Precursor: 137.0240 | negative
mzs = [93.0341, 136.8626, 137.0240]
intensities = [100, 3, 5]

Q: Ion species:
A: [M-H]-
Q: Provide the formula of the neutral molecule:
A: C7H6O3
Q: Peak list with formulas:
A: 93.0341 C6H5O-
Q: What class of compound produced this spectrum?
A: Benzene and substituted derivatives / Benzoic acids and derivatives
Q: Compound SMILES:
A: O=C(O)c1ccccc1O
Q: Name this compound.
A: salicylic acid
Q: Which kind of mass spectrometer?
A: Orbitrap ID-X
Q: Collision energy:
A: 30% (normalized)
